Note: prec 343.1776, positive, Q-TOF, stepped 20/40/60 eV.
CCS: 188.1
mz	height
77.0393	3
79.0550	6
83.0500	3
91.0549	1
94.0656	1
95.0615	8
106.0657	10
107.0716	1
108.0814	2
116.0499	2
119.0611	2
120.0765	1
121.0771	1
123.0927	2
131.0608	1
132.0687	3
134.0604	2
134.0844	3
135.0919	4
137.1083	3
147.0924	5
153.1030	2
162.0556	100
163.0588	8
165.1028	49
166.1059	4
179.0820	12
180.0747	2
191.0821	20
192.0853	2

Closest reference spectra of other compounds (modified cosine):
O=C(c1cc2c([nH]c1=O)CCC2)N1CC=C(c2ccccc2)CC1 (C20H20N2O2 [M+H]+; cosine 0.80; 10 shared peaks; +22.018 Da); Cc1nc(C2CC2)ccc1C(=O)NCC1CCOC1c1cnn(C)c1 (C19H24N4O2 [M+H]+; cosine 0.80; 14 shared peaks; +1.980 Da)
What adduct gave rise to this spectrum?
[M+H]+
Write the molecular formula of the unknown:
C18H22N4O3
Formula, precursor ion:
C18H23N4O3+
Annotate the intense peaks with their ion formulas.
191.0821 C10H11N2O2+; 179.0820 C9H11N2O2+; 165.1028 C9H13N2O+; 162.0556 C9H8NO2+; 147.0924 C9H11N2+; 135.0919 C8H11N2+; 106.0657 C7H8N+; 95.0615 C5H7N2+
Precursor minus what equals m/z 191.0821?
C8H12N2O
Compound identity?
rac-6-cyclopropyl-2-hydroxy-N-{[(2R,3S)-2-(1-methyl-1H-pyrazol-4-yl)oxolan-3-yl]methyl}pyridine-3-carboxamide
What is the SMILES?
Cn1cc(C2OCCC2CNC(=O)c2ccc(C3CC3)nc2O)cn1
